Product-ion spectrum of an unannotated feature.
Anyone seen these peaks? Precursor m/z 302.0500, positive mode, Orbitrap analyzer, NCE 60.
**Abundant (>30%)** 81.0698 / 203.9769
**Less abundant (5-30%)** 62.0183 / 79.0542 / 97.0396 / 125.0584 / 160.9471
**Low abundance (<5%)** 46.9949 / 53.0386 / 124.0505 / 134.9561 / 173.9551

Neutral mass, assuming [M+H]+: 302.0500 - 1.0073 = 301.0427 Da.
The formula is C11H16BrN3O2 (+0.4 ppm, RDBE 5).
Proposed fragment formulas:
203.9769 C5H7BrN3O+, loss of C6H10O
125.0584 C5H7N3O+, loss of C6H10BrO
124.0505 C5H6N3O+, loss of C6H11BrO
81.0698 C6H9+, loss of C5H8BrN3O2
79.0542 C6H7+, loss of C5H10BrN3O2
Q: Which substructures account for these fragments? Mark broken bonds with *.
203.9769 *Nc1cnn(C)c(=O)c1Br
125.0584 *Nc1cnn(C)c(=O)c1*
124.0505 *Nc1cnn(C)c(=O)c1*
81.0698 *C1CCC(*)CC1
With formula C11H16BrN3O2, the structure that explains the spectrum is Cn1ncc(NC2CCC(O)CC2)c(Br)c1=O.
